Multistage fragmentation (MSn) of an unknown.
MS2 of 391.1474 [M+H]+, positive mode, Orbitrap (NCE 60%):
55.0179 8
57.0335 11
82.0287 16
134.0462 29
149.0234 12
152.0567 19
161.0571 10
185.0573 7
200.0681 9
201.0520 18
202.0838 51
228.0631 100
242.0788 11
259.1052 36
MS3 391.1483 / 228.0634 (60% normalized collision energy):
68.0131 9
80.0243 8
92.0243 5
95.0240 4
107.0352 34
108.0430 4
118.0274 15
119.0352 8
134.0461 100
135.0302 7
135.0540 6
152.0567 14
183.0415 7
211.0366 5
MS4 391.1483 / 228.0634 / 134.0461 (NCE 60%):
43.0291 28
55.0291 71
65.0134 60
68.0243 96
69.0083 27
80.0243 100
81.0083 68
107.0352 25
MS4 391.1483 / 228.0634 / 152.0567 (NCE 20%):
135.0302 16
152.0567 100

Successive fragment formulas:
C15H19N8O5+, minus C6H13NO4 gives C9H6N7O+, minus C4H2N2O gives C5H4N5+
Anyone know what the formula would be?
C15H18N8O5
Which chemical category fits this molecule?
Nucleosides, nucleotides, and analogues > Purine nucleosides
Annotation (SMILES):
CNC(=O)c1cnn(-c2nc(N)c3ncn(C4OC(CO)C(O)C4O)c3n2)c1
So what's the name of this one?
Regadenoson
